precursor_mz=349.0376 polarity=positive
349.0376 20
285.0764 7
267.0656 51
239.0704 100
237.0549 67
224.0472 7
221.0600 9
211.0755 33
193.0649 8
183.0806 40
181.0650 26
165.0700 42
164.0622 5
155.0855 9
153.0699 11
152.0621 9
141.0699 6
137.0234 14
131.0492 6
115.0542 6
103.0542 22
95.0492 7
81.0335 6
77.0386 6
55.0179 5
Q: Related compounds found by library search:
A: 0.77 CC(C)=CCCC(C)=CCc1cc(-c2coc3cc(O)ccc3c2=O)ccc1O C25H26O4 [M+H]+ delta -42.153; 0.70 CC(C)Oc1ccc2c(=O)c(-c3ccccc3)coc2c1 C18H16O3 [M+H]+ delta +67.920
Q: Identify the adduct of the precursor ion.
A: [M+H]+
Q: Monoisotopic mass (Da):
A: 348.0304
Q: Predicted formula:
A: C16H12O7S
Q: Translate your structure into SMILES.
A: COc1ccc(-c2coc3cc(O)ccc3c2=O)cc1S(=O)(=O)O
Q: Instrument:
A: Orbitrap ID-X, MSn scans merged into one pseudo-MS2
Q: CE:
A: NCE 20/30/40/60 merged
